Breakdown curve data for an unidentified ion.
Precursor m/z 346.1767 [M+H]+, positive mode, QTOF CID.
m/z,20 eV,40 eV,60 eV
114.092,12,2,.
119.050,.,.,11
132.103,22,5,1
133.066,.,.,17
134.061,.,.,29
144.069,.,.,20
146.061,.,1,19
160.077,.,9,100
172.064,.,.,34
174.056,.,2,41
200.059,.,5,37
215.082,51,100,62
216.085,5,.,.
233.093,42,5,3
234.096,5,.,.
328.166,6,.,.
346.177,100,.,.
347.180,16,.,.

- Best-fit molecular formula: C18H23N3O4
- What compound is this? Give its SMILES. C(=O)(c1nc(-c2cccc(OC)c2)[nH]c1C)N1CC(OC)CC1CO
